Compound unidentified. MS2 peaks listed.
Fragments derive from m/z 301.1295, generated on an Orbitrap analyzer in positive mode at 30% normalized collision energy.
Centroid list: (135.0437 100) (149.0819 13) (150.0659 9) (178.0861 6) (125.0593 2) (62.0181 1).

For [M+H]+ the neutral molecule weighs 301.1295 - 1.0073 = 300.1222.
Searched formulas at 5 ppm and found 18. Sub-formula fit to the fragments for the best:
C15H16N4O3 -0.1 ppm, 99%
C10H17ClN8O +2.8 ppm, 99%
C9H22Cl2N6O -3.3 ppm, 82%
C9H17N8O2P +3.4 ppm, 99%
C12H17FN4O4 -3.9 ppm, 99%
Rather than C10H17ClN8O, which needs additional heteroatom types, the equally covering C15H16N4O3 is selected (-0.1 ppm, RDBE 10).
Interpreting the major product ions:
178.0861 C10H12NO2+, loss of C5H5N3O
150.0659 C7H8N3O+, loss of C8H9NO2
149.0819 C7H9N4+, loss of C8H8O3
135.0437 C8H7O2+, loss of C7H10N4O; methylenedioxybenzyl or methoxybenzoyl
Suggested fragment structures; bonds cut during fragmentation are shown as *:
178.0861 *CCNC(=O)c1cccc(OC)c1
150.0659 *CCNC(=O)c1cnccn1
135.0437 *C(=O)c1cccc(OC)c1
The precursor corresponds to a C15H16N4O3 species with structure c1(C(=O)NCCNC(=O)c2cnccn2)cccc(OC)c1.
